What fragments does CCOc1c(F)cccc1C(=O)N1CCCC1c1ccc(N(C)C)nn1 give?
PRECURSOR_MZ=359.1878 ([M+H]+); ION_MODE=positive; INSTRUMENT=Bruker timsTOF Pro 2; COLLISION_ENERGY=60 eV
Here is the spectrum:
83.0295 : 0.29
118.0533 : 0.37
131.0611 : 0.32
132.0687 : 0.47
133.0766 : 0.43
139.0198 : 1.00
161.0955 : 0.64
176.1188 : 0.48
